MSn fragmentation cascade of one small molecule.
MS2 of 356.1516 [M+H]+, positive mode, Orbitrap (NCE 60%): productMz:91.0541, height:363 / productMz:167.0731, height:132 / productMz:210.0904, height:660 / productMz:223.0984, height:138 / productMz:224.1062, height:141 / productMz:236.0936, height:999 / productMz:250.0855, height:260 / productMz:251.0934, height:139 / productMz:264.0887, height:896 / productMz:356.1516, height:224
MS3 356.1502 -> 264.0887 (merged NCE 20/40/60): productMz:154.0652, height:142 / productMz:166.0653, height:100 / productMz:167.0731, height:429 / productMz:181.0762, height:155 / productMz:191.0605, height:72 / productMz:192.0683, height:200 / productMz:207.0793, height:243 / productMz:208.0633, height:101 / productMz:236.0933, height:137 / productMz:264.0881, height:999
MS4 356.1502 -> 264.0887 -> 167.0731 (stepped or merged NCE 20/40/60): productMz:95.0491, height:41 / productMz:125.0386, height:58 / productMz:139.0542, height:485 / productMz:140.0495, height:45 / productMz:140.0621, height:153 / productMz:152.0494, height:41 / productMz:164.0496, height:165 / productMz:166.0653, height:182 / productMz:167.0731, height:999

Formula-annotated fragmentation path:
C21H18N5O+ -(C7H8)-> C14H10N5O+
formula: C21H17N5O
smiles: [nH]1nc(-c2ccncc2)c2cc3c(cc12)NC(=O)N(Cc1ccccc1)C3
